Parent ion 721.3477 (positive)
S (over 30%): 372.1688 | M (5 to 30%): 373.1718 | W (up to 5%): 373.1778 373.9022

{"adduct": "[2M+Na]+", "formula": "C21H23N3O2", "instrument": "Bruker timsTOF Pro 2", "collision_energy": "20 eV", "ccs": "267.0"}
